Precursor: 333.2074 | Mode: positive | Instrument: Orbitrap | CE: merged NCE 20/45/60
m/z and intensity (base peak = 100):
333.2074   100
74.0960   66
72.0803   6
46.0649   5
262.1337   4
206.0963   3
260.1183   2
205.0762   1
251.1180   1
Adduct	[M+H]+
Candidate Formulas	C21H24N4 (+0.1 ppm), C11H22F2N10 (+1.3 ppm), C13H28N6O2S (+2.0 ppm); 11 CHNOPSFCl formulas within 5 ppm
Formula	C21H24N4
Precursor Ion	C21H25N4+
Smiles	CCN(C=Nc1nc2c(c(-c3ccccc3)c1C#N)CCCC2)CC
